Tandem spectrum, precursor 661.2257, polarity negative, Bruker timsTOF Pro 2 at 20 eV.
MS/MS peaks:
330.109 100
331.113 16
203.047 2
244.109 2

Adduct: [2M-H]-
Neutral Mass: 331.1168
Formula: C16H17N3O5
Smiles: C(=O)(c1cccc(-c2noc(C)n2)c1)N1CCOC(CC(=O)O)C1
